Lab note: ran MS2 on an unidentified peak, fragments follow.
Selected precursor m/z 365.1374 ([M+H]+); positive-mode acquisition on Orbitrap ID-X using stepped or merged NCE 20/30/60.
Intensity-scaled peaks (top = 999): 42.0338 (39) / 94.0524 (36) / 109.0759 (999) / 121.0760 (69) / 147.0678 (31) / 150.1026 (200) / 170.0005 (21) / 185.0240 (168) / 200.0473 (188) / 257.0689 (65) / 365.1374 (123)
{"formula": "C17H21ClN4O3", "smiles": "COc1cc(OC)c(NC(=O)CN2CCc3c(ncn3C)C2)cc1Cl"}
